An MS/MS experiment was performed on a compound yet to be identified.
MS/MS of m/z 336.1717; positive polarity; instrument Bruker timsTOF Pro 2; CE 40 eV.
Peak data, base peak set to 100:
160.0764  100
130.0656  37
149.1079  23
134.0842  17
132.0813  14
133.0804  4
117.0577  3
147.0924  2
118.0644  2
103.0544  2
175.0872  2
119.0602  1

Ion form [M+H]+; neutral M computed as 336.1717 - 1.0073 = 335.1644.
Candidates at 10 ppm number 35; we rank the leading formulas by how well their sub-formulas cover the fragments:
C17H22FN3O3 -0.3 ppm, 97%
C20H21N3O2 +3.1 ppm, 97%
C17H25N3O2S -6.9 ppm, 97%
C13H18FN9O +7.7 ppm, 97%
Coverage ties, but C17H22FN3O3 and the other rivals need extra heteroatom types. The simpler C20H21N3O2 is right (+3.1 ppm; RDBE 12).
How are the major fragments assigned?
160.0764 C10H10NO+, loss of C10H12N2O
149.1079 C9H13N2+, loss of C11H9NO2
134.0842 C8H10N2+, loss of C12H12NO2
132.0813 C9H10N+, loss of C11H12N2O2
130.0656 C9H8N+, loss of C11H14N2O2; indolylmethyl (quinolinium)
117.0577 C8H7N+, loss of C12H15N2O2
For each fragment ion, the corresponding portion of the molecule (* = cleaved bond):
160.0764 *Cc1c[nH]c2cccc(OC)c12
149.1079 *N1CCN(C)c2ccccc21
134.0842 *N1CCN(*)c2ccccc21
132.0813 *CCN(C)c1ccccc1*
Spectrum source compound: C(C(=O)N1CCN(C)c2ccccc21)c1c[nH]c2cccc(OC)c12, C20H21N3O2.
